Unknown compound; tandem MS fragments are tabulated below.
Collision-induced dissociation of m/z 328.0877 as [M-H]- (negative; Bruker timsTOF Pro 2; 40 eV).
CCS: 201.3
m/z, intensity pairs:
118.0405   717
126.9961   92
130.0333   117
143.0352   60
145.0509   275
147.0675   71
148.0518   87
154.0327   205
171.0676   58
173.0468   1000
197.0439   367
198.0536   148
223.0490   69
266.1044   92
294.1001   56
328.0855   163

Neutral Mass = 329.0946
Precursor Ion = C15H14N5O2S-
Fragments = 173.0468 C8H5N4O-; 154.0327 C7H8NOS-; 145.0509 C7H5N4-; 126.9961 C4H3N2OS-; 118.0405 C6H4N3-
Formula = C15H15N5O2S
Rdbe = 11
Groups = amide; pyridine; imidazole; thiazole
Smiles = O=C(NCc1nc2ncccc2[nH]1)c1csc(C2CCCO2)n1
